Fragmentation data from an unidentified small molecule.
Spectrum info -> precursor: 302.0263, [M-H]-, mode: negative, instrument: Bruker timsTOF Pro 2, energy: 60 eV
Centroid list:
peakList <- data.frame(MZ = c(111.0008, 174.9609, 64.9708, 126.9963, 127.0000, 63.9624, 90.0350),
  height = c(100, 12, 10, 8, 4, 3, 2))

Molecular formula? C12H14ClNO4S. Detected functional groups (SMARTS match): carboxylic acid; sulfonamide; benzene ring; aryl chloride. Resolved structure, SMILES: O=C(O)CN(CC1CC1)S(=O)(=O)c1cccc(Cl)c1. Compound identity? 2-[N-(cyclopropylmethyl)-3-chlorobenzenesulfonamido]acetic acid.
